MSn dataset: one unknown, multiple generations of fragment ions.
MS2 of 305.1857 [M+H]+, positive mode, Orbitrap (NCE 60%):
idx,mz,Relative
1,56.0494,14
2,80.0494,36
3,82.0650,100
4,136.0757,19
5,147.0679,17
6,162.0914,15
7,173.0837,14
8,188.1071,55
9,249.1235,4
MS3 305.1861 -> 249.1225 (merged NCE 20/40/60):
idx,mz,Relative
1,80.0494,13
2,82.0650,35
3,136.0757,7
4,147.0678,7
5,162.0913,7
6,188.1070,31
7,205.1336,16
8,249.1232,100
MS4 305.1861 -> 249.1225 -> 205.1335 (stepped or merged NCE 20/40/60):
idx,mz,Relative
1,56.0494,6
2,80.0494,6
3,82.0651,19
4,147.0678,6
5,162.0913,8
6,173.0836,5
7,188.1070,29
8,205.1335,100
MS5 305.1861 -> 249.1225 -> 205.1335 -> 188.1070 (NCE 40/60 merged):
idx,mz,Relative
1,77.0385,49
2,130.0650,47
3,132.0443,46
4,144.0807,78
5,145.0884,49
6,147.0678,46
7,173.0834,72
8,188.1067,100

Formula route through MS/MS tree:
C17H25N2O3+ -(C4H8)-> C13H17N2O3+ -(CO2)-> C12H17N2O+ -(H3N)-> C12H14NO+
1. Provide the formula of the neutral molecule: C17H24N2O3
2. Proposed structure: COc1cccc(N2CC3CC2CN3C(=O)OC(C)(C)C)c1
